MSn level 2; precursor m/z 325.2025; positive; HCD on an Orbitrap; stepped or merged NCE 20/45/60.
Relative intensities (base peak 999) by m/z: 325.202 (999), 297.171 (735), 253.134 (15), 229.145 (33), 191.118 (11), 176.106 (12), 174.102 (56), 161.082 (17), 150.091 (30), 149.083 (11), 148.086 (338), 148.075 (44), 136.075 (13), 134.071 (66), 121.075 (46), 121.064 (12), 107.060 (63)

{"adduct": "[M+H]+", "precursor_ion": "C19H25N4O+", "neutral_losses": "C2H4 (ethylene) to 297.171", "formula": "C19H24N4O", "rdbe": "10", "smiles": "COc1cccc(N2CCN(c3cc(C4CCC4)ncn3)CC2)c1"}
